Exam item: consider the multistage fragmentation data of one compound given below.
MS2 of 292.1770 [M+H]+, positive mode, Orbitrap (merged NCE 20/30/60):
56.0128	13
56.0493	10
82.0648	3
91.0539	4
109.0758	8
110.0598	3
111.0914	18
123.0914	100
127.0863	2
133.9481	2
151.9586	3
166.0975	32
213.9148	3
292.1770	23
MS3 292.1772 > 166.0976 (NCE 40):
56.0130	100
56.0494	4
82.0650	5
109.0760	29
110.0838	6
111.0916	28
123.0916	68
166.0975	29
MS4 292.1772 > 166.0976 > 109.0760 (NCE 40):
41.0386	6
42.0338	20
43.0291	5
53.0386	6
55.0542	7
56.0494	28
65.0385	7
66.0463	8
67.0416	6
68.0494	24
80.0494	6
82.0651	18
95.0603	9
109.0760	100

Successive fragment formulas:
C14H22N5O2+ -(C6H10N2O)-> C8H12N3O+ -(C2H3NO)-> C6H9N2+
1. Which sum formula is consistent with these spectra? C14H21N5O2
2. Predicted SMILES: CCc1onc(C)c1NC(=O)NCc1c(C)nn(C)c1C
